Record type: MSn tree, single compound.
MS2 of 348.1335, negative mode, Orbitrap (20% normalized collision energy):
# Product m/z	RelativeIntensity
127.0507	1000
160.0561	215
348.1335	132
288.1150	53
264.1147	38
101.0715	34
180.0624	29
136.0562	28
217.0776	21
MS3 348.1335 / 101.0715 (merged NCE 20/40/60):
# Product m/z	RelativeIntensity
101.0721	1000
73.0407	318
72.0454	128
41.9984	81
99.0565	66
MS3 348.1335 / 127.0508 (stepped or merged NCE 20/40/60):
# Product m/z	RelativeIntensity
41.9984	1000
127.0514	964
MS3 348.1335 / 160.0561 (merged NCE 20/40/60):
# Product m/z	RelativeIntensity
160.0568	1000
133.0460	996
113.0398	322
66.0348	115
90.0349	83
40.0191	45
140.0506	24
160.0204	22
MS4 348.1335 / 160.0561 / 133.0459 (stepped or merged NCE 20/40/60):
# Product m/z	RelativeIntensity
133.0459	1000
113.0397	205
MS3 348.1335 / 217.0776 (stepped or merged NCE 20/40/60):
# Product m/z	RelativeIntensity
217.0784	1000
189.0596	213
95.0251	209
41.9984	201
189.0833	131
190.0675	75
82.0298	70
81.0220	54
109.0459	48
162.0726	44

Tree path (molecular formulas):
C15H18F4N3O2-, minus C11H9F4NO gives C4H9N2O-
C15H18F4N3O2-, minus C10H11F4N gives C5H7N2O2-
C15H18F4N3O2-, minus C5H11F3N2O2 gives C10H7FN-, minus CHN gives C9H6F-
1. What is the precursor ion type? [M-H]-
2. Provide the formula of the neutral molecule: C15H19F4N3O2
3. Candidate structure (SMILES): CCNC(=O)CNC(=O)C(NCC(F)(F)F)c1ccc(F)cc1C
